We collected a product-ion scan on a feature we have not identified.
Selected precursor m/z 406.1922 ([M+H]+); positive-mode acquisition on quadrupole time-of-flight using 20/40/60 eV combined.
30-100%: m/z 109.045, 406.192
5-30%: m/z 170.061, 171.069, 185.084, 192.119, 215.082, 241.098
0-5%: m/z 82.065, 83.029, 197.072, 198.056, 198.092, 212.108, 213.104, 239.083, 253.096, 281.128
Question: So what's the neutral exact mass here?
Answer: 405.1853
Question: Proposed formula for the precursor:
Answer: C24H25FN3O2+
Question: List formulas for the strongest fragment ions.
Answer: 215.082 C12H11N2O2+; 192.119 C12H15FN+; 109.045 C7H6F+
Question: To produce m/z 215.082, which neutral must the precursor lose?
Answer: C12H14FN
Question: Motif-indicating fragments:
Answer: 109.045 = fluorobenzyl
Question: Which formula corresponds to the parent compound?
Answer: C24H24FN3O2
Question: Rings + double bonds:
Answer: 14
Question: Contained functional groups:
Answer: amide, tertiary amine, benzene ring, pyridine, piperidine, aryl fluoride
Question: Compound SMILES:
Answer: c1ccc(Oc2ccncc2)cc1C(=O)NC1CCN(Cc2ccccc2F)CC1
